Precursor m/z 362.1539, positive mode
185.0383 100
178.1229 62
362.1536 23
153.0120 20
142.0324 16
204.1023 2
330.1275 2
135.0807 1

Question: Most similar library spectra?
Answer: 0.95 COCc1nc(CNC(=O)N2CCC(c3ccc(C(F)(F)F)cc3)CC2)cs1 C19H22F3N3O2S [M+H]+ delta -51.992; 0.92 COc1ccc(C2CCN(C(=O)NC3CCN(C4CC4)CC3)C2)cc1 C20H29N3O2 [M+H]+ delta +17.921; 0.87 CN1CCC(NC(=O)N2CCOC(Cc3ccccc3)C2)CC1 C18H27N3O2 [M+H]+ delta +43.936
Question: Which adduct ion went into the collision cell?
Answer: [M+H]+
Question: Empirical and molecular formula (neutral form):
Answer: C18H23N3O3S
Question: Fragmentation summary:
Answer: 178.1229 C11H16NO+, 153.0120 C6H5N2OS+, 142.0324 C6H8NOS+
Question: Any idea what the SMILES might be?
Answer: COCc1nc(CNC(=O)N2CCOC(C)(c3ccccc3)C2)cs1
Question: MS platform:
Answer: Bruker timsTOF Pro 2
Question: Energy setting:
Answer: 20 eV
Question: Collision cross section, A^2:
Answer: 182.8
